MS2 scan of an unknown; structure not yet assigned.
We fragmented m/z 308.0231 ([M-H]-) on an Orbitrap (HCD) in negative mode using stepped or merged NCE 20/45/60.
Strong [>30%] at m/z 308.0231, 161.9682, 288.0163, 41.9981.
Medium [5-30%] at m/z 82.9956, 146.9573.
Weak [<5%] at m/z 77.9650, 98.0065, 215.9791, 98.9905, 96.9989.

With [M-H]- as the ion type, we get M = 308.0231 + 1.0073 = 309.0304.
Mass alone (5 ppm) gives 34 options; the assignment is C11H13F2NO3S2, error -0.4 ppm, RDBE 5.
Product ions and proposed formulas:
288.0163 C11H11FNO3S2-, loss of hydrogen fluoride (FH)
161.9682 C4H4NO2S2-, loss of C7H8F2O
146.9573 C4H3O2S2-, loss of C7H9F2NO
82.9956 C4H3S-, loss of C7H9F2NO3S
41.9981 CNO-, loss of C10H12F2O2S2; cyanate
Observed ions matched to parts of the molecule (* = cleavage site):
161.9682 *NS(=O)(=O)c1ccsc1
146.9573 *S(=O)(=O)c1ccsc1
82.9956 *c1ccsc1
Annotation: O=S(=O)(NC(=O)C1CCCC(F)(F)C1)c1ccsc1, C11H13F2NO3S2
